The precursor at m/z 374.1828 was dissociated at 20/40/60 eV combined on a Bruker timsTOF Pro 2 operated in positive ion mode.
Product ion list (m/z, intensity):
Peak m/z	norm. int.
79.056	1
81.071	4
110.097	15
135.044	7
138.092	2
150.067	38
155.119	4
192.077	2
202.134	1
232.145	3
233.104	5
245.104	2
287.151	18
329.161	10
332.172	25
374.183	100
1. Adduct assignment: [M+H]+
2. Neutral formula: C18H23N5O4
3. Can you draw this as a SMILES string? CC(=O)N(C)c1ccc(NC(=O)N2CC(=O)NC(=O)C23CCCCC3)cn1
